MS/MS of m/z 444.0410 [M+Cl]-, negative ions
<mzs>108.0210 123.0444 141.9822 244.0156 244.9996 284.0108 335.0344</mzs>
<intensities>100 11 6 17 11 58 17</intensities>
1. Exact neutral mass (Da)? 409.0717
2. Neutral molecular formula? C22H16ClNO5
3. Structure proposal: COc1ccc(OCC(=O)Nc2ccc3c(=O)c4cccc(Cl)c4oc3c2)cc1
4. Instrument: Orbitrap ID-X
5. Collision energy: 60% (normalized)
